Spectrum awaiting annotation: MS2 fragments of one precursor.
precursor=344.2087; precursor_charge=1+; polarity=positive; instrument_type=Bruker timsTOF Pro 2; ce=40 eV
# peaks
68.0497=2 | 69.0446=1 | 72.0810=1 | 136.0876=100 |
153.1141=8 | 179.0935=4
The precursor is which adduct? [M+H]+
Best-fit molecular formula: C18H25N5O2
Top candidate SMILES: Cc1nc2n(n1)CCCC2NC(=O)NC(C)C(C)Oc1ccccc1
